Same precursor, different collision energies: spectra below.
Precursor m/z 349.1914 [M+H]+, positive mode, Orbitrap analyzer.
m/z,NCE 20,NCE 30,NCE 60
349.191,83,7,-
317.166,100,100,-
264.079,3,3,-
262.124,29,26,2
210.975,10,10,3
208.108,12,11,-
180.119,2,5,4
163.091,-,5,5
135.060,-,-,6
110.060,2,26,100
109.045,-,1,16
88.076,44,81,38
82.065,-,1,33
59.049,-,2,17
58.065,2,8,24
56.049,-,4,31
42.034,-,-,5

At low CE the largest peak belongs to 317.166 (C18H22FN2O2+); by high CE, 110.060 (C6H8NO+) is largest.
Formula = C19H25FN2O3
Smiles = COCCN1CC(C(=O)N2CCCC2Cc2cccc(F)c2)CC1=O
